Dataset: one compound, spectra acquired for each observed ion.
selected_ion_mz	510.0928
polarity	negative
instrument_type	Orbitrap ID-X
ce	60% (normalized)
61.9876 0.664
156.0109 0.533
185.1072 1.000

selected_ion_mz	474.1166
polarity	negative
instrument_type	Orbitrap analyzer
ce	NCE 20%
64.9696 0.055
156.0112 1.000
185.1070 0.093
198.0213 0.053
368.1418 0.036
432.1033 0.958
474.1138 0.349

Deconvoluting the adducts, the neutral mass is 475.1234 from 510.0928 as [M+Cl]-; 475.1239 from 474.1166 as [M-H]-.
Formula	C22H25N3O5S2
Smiles	c1cccc2[nH]cc(CCNC3CS(=O)(=O)CC3S(=O)(=O)c3ccc(NC(C)=O)cc3)c12
